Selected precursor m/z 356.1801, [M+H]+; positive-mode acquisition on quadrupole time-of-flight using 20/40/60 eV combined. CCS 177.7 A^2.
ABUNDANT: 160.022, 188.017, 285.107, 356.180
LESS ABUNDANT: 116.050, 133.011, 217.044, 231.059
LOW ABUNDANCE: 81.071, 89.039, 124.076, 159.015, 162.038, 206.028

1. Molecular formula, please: C20H25N3OS
2. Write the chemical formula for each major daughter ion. 285.107 C16H17N2OS+; 231.059 C12H11N2OS+; 217.044 C11H9N2OS+; 188.017 C10H6NOS+; 162.038 C9H8NS+; 160.022 C9H6NS+; 81.071 C6H9+
3. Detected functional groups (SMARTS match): amide; tertiary amine; benzene ring; pyrrolidine; thiazole
4. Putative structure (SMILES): O=C(c1nc(-c2ccccc2)cs1)N1CCCC(N2CCCC2)CC1
5. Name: 1-(4-phenyl-1,3-thiazole-2-carbonyl)-4-(pyrrolidin-1-yl)azepane
